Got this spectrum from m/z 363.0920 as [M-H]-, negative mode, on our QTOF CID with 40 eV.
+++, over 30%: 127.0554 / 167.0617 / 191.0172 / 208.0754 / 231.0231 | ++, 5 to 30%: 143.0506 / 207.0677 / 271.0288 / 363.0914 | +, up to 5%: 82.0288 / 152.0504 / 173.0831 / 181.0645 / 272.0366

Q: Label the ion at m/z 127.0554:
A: C10H7-
Q: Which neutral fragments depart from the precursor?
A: C7H8 (toluene) to 271.0288
Q: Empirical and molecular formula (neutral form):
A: C19H16N4O2S
Q: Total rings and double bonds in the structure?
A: 14
Q: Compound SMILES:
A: O=S(=O)(Nc1nncn1Cc1ccccc1)c1ccc2ccccc2c1
